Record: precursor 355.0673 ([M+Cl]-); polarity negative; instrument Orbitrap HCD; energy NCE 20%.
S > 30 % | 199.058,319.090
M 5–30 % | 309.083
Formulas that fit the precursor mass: C19H16N2OS (-1.4 ppm), C15H19ClF2O3 (-3.7 ppm), C8H18F2N4O5S (+4.1 ppm); 32 CHNOPSFCl formulas within 5 ppm. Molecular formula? C19H16N2OS. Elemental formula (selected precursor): C19H16ClN2OS-. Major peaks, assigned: 319.090 C19H15N2OS-. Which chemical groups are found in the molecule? amide, thioether, benzene ring, pyridine. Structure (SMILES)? O=C(Nc1ccncc1)C(Sc1ccccc1)c1ccccc1.
